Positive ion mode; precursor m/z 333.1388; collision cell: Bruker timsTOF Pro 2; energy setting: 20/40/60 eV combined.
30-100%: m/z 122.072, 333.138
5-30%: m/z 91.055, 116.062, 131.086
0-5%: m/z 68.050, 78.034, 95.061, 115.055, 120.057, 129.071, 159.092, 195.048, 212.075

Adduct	[M+H]+
Formula	C16H20N4O2S
Groups	sulfonamide, benzene ring
Smiles	c1cc(S(=O)(=O)NC2CCCn3ncnc32)cc2c1CCCC2
